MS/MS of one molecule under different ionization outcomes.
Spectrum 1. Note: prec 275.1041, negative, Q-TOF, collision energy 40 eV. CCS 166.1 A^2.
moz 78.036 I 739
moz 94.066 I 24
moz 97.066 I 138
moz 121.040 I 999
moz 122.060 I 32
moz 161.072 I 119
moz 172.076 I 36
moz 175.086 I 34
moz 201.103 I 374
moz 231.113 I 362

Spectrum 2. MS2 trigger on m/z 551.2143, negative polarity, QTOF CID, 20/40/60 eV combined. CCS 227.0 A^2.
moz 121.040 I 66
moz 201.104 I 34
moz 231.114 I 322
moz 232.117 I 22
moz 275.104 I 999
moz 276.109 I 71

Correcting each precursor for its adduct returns 276.1114 from 275.1041 as [M-H]-; 276.1108 from 551.2143 as [2M-H]-.
Elemental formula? C14H16N2O4
Major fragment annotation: from the [M-H]- precursor, 231.113 C13H15N2O2-, 201.103 C12H13N2O-, 121.040 C6H5N2O-, 97.066 C6H9O-, 78.036 C5H4N-
Structure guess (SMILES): O=C(c1cccnc1)N1CC2COCCC2(C(=O)O)C1
